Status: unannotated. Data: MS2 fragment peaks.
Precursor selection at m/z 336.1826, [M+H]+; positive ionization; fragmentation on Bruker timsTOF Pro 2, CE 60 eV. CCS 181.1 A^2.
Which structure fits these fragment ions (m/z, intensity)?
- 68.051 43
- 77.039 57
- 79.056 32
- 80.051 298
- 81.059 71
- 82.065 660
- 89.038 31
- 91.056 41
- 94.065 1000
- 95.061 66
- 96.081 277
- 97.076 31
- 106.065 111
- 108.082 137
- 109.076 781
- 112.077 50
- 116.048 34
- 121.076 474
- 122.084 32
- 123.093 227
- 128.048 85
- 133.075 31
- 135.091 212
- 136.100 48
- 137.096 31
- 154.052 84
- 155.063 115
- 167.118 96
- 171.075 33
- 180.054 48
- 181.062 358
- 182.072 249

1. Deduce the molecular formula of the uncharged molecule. C19H21N5O
2. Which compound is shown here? 4-({[1-(2-methoxyethyl)-3,5-dimethyl-1H-pyrazol-4-yl]methyl}amino)quinoline-2-carbonitrile
3. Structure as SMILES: COCCn1nc(C)c(CNc2cc(C#N)nc3ccccc23)c1C
